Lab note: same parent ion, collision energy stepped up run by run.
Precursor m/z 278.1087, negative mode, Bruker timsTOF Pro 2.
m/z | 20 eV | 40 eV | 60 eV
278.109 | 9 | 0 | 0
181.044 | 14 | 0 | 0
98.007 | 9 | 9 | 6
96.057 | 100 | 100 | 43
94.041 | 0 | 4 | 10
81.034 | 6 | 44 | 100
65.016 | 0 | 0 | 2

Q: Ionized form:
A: [M-H]-
Q: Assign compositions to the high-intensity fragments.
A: 181.044 C8H9N2OS-; 96.057 C4H6N3-; 94.041 C4H4N3-
Q: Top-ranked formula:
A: C12H17N5OS
Q: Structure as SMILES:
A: CCC(NC(=O)Nc1ccnn1C)c1nc(C)cs1
